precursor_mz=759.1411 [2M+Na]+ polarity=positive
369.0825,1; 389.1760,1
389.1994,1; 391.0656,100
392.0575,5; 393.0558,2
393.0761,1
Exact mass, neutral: 368.0755. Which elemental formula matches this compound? C15H14F2N4O3S. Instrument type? Bruker timsTOF Pro 2. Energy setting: 20 eV. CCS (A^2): 274.5.
